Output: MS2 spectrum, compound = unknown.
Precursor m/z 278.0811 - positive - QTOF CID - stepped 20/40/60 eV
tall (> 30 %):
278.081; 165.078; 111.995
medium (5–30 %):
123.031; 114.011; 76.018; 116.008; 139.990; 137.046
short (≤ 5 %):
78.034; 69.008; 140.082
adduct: [M+H]+
formula: C12H12ClN5O
smiles: O=C(Nc1nnc2n1CCCC2)c1ccc(Cl)cn1
